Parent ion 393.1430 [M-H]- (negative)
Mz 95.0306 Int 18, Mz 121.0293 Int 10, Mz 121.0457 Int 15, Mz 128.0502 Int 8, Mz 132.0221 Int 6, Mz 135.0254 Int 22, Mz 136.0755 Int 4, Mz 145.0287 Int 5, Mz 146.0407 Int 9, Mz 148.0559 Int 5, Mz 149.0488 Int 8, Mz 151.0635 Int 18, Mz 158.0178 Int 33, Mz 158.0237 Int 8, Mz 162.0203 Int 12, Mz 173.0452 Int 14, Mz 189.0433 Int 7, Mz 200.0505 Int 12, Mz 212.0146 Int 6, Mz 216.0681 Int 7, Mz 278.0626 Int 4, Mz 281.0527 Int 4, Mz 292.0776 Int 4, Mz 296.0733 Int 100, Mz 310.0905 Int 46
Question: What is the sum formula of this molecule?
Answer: C20H21F3N2O3
Question: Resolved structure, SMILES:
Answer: N(C(=O)N(C)Cc1ccc(OC(F)F)c(OC)c1)C1CC1c1ccc(F)cc1
Question: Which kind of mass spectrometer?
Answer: Bruker timsTOF Pro 2
Question: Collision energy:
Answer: 60 eV
Question: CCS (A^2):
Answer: 190.0
